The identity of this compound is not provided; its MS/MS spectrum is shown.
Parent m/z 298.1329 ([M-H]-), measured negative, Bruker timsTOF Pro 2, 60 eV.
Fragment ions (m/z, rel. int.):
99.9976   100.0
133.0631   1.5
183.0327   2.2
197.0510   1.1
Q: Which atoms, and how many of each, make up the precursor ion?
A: C14H21ClN3O2-
Q: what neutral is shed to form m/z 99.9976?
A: C10H18N2O2
Q: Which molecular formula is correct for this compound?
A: C14H22ClN3O2
Q: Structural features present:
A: amide, methoxy, tertiary amine, piperidine, aryl chloride
Q: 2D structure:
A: COCCN1CCC(CNC(=O)c2cc(Cl)c[nH]2)CC1
Q: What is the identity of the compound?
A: 4-chloro-N-{[1-(2-methoxyethyl)piperidin-4-yl]methyl}-1H-pyrrole-2-carboxamide
